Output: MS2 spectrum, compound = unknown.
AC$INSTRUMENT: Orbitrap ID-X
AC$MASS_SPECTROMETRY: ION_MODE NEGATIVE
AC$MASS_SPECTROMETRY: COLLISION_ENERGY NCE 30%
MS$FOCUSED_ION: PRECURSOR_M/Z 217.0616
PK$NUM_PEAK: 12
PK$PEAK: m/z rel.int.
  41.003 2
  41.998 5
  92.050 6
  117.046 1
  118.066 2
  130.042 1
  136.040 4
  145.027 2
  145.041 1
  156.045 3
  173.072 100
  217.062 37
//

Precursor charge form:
[M-H]-
Neutral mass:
218.0691
State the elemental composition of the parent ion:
C11H9N2O3-
Identify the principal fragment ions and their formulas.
173.072 C10H9N2O-, 136.040 C7H6NO2-, 92.050 C6H6N-, 41.998 CNO-
State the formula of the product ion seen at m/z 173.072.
C10H9N2O-
Which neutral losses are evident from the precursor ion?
CO2 (carbon dioxide) to 173.072
Diagnostic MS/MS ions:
41.998 = cyanate
What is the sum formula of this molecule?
C11H10N2O3
Rings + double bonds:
8
What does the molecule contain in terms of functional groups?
carboxylic acid; lactam; benzene ring
Top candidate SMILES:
CC1=NN(c2ccc(C(=O)O)cc2)C(=O)C1
